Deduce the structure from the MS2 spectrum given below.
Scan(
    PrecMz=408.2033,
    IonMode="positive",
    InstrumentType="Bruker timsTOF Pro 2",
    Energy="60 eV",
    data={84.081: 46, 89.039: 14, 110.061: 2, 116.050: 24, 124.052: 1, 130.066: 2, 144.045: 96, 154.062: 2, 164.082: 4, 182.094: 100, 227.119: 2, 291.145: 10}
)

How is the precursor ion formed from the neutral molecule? [M+H]+. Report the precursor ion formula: C22H26N5O3+. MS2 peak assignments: 291.145 C14H19N4O3+, 182.094 C8H12N3O2+, 164.082 C8H10N3O+, 144.045 C9H6NO+, 116.050 C8H6N+, 84.081 C5H10N+. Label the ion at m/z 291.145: C14H19N4O3+. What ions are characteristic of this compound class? 84.081 = tetrahydropyridinium (piperidine type). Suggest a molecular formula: C22H25N5O3. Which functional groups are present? amide, alcohol, aniline nitrogen, benzene ring, indole, piperidine, pyrrolidine. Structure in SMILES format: O=C(c1cc2ccccc2[nH]1)N1CCCC(n2ncc(N3CCC(O)C3)cc2=O)C1.
